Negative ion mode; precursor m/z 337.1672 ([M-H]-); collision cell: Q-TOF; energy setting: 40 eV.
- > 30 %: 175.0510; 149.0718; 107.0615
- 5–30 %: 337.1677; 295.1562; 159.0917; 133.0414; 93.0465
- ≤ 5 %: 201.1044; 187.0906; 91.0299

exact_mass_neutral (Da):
338.1743
What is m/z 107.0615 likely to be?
C6H7N2-
Which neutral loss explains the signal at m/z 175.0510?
C10H14N2
Proposed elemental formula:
C19H22N4O2
Functional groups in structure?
amide; aniline nitrogen; benzene ring; pyridine; piperidine
Give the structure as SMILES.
CC(=O)Nc1cccc(NC(=O)C2CCN(c3ccccn3)CC2)c1
